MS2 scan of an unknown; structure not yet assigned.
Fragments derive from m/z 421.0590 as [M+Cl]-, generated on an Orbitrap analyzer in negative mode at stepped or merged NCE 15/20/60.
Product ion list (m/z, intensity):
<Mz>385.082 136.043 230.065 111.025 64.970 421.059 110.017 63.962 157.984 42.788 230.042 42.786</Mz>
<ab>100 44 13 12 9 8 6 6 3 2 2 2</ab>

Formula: C17H17F3N2O3S
Smiles: CCC(C)NS(=O)(=O)c1ccc(F)c(C(=O)Nc2ccc(F)c(F)c2)c1
